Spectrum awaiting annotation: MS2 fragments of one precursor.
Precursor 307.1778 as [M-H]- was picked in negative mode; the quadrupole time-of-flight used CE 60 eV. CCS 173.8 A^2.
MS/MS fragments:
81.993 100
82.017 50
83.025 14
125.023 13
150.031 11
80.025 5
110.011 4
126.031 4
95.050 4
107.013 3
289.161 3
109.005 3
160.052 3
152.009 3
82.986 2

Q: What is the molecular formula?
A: C15H24N4O3
Q: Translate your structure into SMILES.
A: CC(C)CC1CCCCCN1C(=O)c1[nH]c(=O)[nH]c(=O)c1N
Q: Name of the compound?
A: 5-amino-6-[2-(2-methylpropyl)azepane-1-carbonyl]-1,2,3,4-tetrahydropyrimidine-2,4-dione
